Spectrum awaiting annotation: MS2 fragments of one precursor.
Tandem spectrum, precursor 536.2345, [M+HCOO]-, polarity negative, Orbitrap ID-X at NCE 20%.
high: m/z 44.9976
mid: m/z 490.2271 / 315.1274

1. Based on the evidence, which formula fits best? C27H33N5O2S
2. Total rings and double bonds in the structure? 14
3. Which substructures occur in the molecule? amide; methoxy; aniline nitrogen; thioether; benzene ring; piperazine; pyrimidine
4. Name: 2-({6-[4-(2-METHOXYPHENYL)PIPERAZIN-1-YL]PYRIMIDIN-4-YL}SULFANYL)-N-(4-PHENYLBUTAN-2-YL)ACETAMIDE
5. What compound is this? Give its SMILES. COc1ccccc1N1CCN(c2cc(SCC(=O)NC(C)CCc3ccccc3)ncn2)CC1
